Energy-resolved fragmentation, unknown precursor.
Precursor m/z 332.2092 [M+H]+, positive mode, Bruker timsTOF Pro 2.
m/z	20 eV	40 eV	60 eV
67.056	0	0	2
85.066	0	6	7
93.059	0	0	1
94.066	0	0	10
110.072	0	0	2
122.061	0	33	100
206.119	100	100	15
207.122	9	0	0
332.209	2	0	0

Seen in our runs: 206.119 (C12H16NO2+) tops the low-energy scan, 122.061 (C7H8NO+) tops the high-energy scan.
Formula: C17H25N5O2
Smiles: Cc1nnc(C(C)NC(=O)c2cc(C)n(C3CCCOC3)c2C)[nH]1
Name: 2,5-dimethyl-N-[1-(5-methyl-4H-1,2,4-triazol-3-yl)ethyl]-1-(oxan-3-yl)-1H-pyrrole-3-carboxamide
